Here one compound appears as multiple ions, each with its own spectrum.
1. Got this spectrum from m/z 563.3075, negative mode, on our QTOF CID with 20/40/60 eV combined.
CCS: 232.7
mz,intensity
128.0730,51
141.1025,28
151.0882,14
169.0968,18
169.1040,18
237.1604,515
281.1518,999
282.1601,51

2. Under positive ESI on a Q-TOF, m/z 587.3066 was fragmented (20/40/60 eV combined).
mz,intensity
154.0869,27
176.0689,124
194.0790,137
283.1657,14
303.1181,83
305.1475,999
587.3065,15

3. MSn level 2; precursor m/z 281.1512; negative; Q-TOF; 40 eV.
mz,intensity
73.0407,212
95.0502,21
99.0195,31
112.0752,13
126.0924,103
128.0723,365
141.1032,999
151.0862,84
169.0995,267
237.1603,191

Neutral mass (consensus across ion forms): 282.1574 from 563.3075 as [2M-H]-; 282.1587 from 587.3066 as [2M+Na]+; 282.1585 from 281.1512 as [M-H]-
What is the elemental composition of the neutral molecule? C14H22N2O4. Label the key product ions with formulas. from the [M-H]- precursor, 237.1603 C13H21N2O2-, 169.0995 C8H13N2O2-, 141.1032 C7H13N2O-, 128.0723 C6H10NO2-, 73.0407 C2H5N2O-. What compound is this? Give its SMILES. O=C(O)CC1CCCN1C(=O)CN1CCCCCC1=O.
